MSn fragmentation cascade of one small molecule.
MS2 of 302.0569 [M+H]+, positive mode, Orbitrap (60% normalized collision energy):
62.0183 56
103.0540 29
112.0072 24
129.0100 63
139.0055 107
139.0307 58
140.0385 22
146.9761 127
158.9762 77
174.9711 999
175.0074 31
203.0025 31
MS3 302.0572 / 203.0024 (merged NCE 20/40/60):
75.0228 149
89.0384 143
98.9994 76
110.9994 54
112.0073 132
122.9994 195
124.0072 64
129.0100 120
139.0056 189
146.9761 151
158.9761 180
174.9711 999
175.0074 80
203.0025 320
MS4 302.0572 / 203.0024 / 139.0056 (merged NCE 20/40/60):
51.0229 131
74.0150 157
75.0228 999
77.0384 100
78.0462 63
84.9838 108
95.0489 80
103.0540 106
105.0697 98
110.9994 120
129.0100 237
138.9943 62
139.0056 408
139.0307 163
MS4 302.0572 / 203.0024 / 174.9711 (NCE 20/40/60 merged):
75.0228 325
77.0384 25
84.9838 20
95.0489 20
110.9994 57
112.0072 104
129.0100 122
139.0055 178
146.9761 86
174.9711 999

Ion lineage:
C11H14Cl2N5O+, minus C2H5N5 gives C9H9Cl2O+, minus C2H4 gives C7H5Cl2O+
Provide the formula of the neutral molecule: C11H13Cl2N5O
Write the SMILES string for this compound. CCOc1c(Cl)cc(Cl)cc1CNc1nnnn1C
